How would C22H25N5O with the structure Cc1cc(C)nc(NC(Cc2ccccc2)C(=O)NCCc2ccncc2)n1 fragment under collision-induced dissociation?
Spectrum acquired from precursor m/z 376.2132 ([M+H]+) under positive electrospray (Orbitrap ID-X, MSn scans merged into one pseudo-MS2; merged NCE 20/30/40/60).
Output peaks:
MZ=376.2127|INT=7
MZ=271.1552|INT=13
MZ=254.1285|INT=49
MZ=226.1337|INT=100
MZ=197.1072|INT=21
MZ=182.0838|INT=5
MZ=181.0760|INT=7
MZ=124.0868|INT=6
MZ=106.0649|INT=33
MZ=103.0541|INT=10
MZ=91.0541|INT=6
MZ=82.0650|INT=5
